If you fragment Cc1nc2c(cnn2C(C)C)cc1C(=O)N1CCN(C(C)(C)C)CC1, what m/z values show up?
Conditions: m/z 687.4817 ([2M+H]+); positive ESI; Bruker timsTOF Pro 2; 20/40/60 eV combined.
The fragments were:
160.0513[3] C8H6N3O+ | 202.0987[58] C11H12N3O+ | 288.1825[23] C15H22N5O+ | 344.2433[100] C19H30N5O+
CCS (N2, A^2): 280.5
